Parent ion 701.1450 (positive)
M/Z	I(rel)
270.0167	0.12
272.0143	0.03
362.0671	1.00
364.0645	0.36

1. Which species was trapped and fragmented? [2M+Na]+
2. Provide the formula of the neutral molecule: C18H14ClN3O2
3. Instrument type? Bruker timsTOF Pro 2
4. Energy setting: 20/40/60 eV combined
5. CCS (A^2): 276.5
